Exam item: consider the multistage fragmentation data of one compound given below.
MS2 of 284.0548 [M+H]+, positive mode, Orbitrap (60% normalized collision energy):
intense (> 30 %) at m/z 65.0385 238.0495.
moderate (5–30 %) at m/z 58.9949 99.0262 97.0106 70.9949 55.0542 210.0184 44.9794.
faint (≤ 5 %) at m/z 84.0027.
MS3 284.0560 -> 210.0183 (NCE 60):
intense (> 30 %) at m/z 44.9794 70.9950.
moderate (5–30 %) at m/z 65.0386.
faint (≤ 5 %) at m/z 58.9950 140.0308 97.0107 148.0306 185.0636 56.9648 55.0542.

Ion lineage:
C13H12F2NO2S+ -(C3H6O2)-> C10H6F2NS+
Which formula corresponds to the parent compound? C13H11F2NO2S. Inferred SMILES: CC(C)(C(=O)O)c1csc(-c2cc(F)ccc2F)n1.
